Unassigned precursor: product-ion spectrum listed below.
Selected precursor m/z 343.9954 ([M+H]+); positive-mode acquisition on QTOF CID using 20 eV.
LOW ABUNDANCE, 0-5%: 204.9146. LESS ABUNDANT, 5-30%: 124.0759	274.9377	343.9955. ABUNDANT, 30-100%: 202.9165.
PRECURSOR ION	C13H15BrNO3S+
FRAGMENTS	274.9377 C9H8BrO3S+; 202.9165 C6H4BrOS+; 124.0759 C7H10NO+
FORMULA	C13H14BrNO3S
SMILES	C#CCN(C)C(=O)CCS(=O)(=O)c1cccc(Br)c1
